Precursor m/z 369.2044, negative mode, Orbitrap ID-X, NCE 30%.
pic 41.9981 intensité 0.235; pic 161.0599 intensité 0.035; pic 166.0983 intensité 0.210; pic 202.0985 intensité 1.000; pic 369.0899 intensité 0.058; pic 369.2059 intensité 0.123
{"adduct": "[M-H]-", "neutral_mass": "370.2117", "formula": "C19H26N6O2", "smiles": "Cc1nn(C)c(C)c1CC(=O)NC1CC(=O)N(C2CC2)C1c1ccnn1C"}
